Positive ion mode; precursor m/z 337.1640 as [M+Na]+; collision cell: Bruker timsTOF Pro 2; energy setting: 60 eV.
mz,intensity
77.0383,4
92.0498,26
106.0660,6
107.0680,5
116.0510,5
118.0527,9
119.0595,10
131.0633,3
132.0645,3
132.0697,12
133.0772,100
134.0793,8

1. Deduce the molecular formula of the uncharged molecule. C17H22N4O2
2. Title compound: 5-[(5-butyl-1,2,4-oxadiazol-3-yl)methyl]-3-methyl-2,3,4,5-tetrahydro-1H-1,5-benzodiazepin-2-one
3. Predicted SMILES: C(C)CCc1nc(CN2CC(C)C(=O)Nc3ccccc32)no1
